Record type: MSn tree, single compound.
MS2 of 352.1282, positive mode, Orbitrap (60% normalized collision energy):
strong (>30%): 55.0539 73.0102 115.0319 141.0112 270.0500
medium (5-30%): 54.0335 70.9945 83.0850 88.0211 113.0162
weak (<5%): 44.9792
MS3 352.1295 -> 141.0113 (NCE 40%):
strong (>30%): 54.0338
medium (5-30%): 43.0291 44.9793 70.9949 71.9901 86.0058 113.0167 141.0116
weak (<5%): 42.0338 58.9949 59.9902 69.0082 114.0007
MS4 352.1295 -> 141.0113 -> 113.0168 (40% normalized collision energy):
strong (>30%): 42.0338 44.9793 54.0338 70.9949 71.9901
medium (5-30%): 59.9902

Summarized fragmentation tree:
C17H20F2N3OS+ -(C12H15F2N)-> C5H5N2OS+ -(CO)-> C4H5N2S+
{"adduct": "[M+H]+", "formula": "C17H19F2N3OS", "smiles": "Cc1nc(NC2CCCCC2)sc1C(=O)Nc1ccc(F)cc1F"}
